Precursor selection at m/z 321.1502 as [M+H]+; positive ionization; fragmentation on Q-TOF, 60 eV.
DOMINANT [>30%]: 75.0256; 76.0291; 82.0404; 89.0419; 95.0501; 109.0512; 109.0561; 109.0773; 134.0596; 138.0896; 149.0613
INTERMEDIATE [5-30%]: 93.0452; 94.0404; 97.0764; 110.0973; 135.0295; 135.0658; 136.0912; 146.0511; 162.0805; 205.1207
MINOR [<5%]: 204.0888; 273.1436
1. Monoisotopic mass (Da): 320.1419
2. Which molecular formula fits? C14H20N6OS
3. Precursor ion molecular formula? C14H21N6OS+
4. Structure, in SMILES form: CSC(C)CC(=O)N1CCN(c2cncc3ncnn23)CC1
